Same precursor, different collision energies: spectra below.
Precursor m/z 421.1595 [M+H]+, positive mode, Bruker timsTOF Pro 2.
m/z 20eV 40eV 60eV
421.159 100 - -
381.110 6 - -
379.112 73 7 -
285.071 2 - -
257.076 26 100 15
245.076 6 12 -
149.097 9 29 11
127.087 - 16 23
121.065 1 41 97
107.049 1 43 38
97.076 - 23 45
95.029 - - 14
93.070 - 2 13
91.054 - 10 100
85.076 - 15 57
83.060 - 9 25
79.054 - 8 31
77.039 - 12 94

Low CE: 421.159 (C21H26FN2O4S+) most intense. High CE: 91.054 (C7H7+) most intense.
Assigned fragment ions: 379.112 C18H20FN2O4S+; 257.076 C11H14FN2O2S+; 245.076 C10H14FN2O2S+; 149.097 C10H13O+; 127.087 C6H11N2O+; 121.065 C8H9O+; 107.049 C7H7O+; 97.076 C5H9N2+
Molecular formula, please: C21H25FN2O4S
Inferred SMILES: CC(C)c1ccccc1OCC(=O)N1CCN(S(=O)(=O)c2ccc(F)cc2)CC1
